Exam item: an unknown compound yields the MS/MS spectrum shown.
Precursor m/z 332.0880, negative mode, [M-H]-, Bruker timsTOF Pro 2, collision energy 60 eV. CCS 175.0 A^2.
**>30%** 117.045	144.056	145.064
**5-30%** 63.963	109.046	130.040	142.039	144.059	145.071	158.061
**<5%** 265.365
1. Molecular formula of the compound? C16H16FN3O2S
2. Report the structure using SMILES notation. Cc1ccc(CS(=O)(=O)Nc2cc3cn[nH]c3cc2C)cc1F
